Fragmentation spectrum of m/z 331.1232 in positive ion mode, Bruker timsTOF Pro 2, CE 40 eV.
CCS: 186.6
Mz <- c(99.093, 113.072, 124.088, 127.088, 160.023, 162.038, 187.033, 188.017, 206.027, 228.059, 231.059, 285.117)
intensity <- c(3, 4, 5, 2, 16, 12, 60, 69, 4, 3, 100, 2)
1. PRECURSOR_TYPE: [M+H]+
2. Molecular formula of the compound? C16H18N4O2S
3. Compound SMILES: O=C1CN(CCNC(=O)c2nc(-c3ccccc3)cs2)CCN1
